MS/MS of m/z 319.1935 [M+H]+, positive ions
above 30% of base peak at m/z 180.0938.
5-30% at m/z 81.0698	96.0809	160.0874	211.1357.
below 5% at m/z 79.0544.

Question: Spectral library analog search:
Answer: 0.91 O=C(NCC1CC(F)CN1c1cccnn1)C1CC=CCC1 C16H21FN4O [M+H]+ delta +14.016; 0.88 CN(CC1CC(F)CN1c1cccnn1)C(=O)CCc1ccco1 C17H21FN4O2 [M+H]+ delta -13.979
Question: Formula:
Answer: C17H23FN4O
Question: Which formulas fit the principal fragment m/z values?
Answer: 211.1357 C10H16FN4+, 180.0938 C9H11FN3+, 160.0874 C9H10N3+, 96.0809 C6H10N+, 81.0698 C6H9+
Question: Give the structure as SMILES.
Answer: CN(CC1CC(F)CN1c1cccnn1)C(=O)C1CC=CCC1
Question: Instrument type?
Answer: Bruker timsTOF Pro 2
Question: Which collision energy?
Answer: 40 eV
Question: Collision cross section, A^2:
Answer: 175.0
